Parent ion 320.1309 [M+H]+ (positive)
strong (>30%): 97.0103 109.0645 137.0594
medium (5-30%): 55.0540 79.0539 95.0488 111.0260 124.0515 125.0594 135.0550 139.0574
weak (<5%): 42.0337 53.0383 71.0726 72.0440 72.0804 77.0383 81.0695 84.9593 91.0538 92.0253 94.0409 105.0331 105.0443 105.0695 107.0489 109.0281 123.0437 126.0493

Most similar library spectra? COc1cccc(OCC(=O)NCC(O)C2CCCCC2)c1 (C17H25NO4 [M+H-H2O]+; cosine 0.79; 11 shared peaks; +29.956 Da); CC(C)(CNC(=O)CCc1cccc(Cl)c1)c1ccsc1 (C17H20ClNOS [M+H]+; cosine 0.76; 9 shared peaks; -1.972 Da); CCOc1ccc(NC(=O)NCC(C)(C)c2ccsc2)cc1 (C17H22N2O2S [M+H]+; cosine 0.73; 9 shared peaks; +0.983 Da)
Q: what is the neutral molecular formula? C17H21NO3S
Which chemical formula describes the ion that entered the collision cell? C17H22NO3S+
Degree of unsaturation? 8
Structural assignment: c1cc(OC)ccc1OCC(=O)NCC(C)(C)c1ccsc1
Instrument: Orbitrap ID-X
CE: NCE 60%
